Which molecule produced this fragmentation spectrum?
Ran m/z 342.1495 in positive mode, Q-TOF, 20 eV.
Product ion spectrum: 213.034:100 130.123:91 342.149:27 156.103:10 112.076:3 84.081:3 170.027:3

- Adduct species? [M+H]+
- What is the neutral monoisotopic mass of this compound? 341.1409
- Which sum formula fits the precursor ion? C15H24N3O4S+
- Fragment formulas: 213.034 C8H9N2O3S+, 156.103 C8H14NO2+, 130.123 C7H16NO+, 112.076 C6H10NO+, 84.081 C5H10N+
- m/z 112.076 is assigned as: C6H10NO+
- What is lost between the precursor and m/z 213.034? C7H15NO
- State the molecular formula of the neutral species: C15H23N3O4S
- Double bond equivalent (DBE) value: 6
- Functional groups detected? sulfone; urea; pyridine; pyrrolidine
- Structure, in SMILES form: O=S(C)(=O)c1cccnc1CNC(=O)N1CCC(COCC)C1
- So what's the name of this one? 3-(ethoxymethyl)-N-[(3-methanesulfonylpyridin-2-yl)methyl]pyrrolidine-1-carboxamide
